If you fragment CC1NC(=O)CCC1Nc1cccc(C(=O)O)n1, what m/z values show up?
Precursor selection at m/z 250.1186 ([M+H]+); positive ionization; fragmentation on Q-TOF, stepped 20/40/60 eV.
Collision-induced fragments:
69.071,3 C5H9+; 84.081,9 C5H10N+; 93.045,26 C5H5N2+; 95.050,6 C6H7O+; 112.076,55 C6H10NO+; 115.055,3; 117.058,3 C8H7N+; 121.040,7 C6H5N2O+; 132.082,4 C9H10N+; 133.077,4 C8H9N2+; 139.051,9 C6H7N2O2+; 145.077,7 C9H9N2+; 159.092,13 C10H11N2+; 160.089,5 C9H10N3+; 187.087,30 C11H11N2O+; 204.114,22 C11H14N3O+; 215.082,10 C12H11N2O2+; 232.109,100 C12H14N3O2+; 233.096,83 C12H13N2O3+; 250.120,90 C12H16N3O3+
